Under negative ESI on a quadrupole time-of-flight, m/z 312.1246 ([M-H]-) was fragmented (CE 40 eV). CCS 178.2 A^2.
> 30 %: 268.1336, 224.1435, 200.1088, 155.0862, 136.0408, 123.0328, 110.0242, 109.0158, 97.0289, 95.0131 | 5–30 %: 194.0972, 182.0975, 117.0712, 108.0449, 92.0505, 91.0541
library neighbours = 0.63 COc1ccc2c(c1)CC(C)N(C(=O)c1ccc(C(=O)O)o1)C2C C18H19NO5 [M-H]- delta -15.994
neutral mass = 313.1314
formula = C18H19NO4
fragments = 268.1336 C17H18NO2-, 110.0242 C5H4NO2-, 95.0131 C5H3O2-
smiles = c1(CCC2CCCN2C(=O)c2ccc(C(=O)O)o2)ccccc1
